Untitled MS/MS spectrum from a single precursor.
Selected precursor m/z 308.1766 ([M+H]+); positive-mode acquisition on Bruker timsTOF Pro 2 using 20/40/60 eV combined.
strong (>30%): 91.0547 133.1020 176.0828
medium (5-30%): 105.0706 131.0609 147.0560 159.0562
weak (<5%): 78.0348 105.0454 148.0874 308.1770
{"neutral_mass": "307.1685", "precursor_ion": "C19H22N3O+", "diagnostic_ions": "91.0547 = benzyl/tropylium", "formula": "C19H21N3O", "groups": "secondary amine, benzene ring, pyridine, pyrimidine", "smiles": "CC(C)C(NCc1cc(=O)n2ccccc2n1)c1ccccc1"}
